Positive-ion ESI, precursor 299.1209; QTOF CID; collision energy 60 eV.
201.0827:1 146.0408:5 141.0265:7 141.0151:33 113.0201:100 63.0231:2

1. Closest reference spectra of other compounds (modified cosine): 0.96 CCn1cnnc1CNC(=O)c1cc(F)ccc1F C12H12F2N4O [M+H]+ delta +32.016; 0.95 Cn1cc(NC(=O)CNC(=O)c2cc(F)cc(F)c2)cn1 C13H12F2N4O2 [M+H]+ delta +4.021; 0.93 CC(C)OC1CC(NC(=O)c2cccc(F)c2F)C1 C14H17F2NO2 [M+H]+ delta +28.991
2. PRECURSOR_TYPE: [M+H]+
3. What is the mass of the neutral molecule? 298.1129
4. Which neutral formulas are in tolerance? C11H17F3N2O4 (-1.4 ppm), C14H16F2N2O3 (+2.4 ppm), C13H21ClF2O3 (-3.7 ppm), C18H19O2P (+4.6 ppm), C12H13F3N6 (-5.9 ppm); 37 CHNOPSFCl formulas within 10 ppm
5. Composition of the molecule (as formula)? C14H16F2N2O3
6. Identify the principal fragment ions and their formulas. 141.0151 C7H3F2O+, 113.0201 C6H3F2+
7. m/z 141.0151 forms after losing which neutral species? C7H14N2O2
8. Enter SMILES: c1c(F)cc(C(=O)N2CCN(C(=O)COC)CC2)cc1F
